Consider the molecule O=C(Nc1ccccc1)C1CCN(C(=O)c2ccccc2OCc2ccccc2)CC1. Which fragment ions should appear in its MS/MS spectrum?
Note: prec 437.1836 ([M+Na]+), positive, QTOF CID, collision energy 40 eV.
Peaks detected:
225.100|100%[C12H14N2NaO+]  226.085|57%[C12H13NNaO2+]  227.114|7%[C12H16N2NaO+]  233.060|3%[C16H9O2+]  329.126|17%[C19H18N2NaO2+]  345.122|59%  346.128|33%[C19H19N2NaO3+]  437.184|10%[C26H26N2NaO3+]
Collision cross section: 194.8
